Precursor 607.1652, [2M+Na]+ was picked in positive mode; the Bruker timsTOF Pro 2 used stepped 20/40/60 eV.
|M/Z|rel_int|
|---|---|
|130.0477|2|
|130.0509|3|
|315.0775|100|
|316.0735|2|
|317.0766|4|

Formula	C14H16N2O3S
Fragments	315.0775 C14H16N2NaO3S+
Smiles	COc1ccc(S(=O)(=O)N(C)c2ccccn2)c(C)c1
Name	4-methoxy-N,2-dimethyl-N-(pyridin-2-yl)benzene-1-sulfonamide
